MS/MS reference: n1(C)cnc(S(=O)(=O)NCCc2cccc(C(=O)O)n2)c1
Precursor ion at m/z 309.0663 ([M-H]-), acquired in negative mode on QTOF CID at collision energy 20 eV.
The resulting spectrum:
265.0765 999 C11H13N4O2S-
160.0182 223 C4H6N3O2S-
136.0398 166 C7H6NO2-
201.1138 93
92.0500 77 C6H6N-
309.0645 51 C12H13N4O4S-
161.0013 49
